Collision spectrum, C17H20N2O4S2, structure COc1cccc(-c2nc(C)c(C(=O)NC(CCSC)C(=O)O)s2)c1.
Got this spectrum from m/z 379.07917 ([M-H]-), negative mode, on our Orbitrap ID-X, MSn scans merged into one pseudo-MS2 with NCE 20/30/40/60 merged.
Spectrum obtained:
70.99559	100
204.04731	66
379.07651	14
46.99559	6
244.07867	5
204.08428	4
174.02166	4
203.08150	4
335.08695	4
116.05012	3
248.03670	3
41.99799	3
74.02435	3
134.04008	3
